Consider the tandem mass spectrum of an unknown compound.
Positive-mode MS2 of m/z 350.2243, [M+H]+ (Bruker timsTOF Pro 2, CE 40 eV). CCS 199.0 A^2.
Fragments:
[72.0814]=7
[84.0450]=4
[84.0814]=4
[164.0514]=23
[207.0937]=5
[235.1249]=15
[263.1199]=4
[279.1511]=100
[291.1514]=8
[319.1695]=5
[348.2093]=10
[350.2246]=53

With [M+H]+ as the ion type, we get M = 350.2243 - 1.0073 = 349.2170.
formula_candidates=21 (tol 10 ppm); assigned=C19H28FN3O2; error=+1.3 ppm; rdbe=7
Fragment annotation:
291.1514 C16H20FN2O2+, loss of C3H9N
279.1511 C15H20FN2O2+, loss of C4H9N
235.1249 C13H16FN2O+, loss of C6H13NO
164.0514 C9H7FNO+, loss of C10H22N2O
72.0814 C4H10N+, loss of C15H19FN2O2
Parts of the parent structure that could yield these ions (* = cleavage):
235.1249 *C(=O)c1ccc(N2CCN(CC)CC2)c(F)c1
Everything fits 4-[4-(4-ethylpiperazin-1-yl)-3-fluorobenzoyl]-2,6-dimethylmorpholine, C19H28FN3O2, SMILES CCN1CCN(c2ccc(C(=O)N3CC(C)OC(C)C3)cc2F)CC1.
Other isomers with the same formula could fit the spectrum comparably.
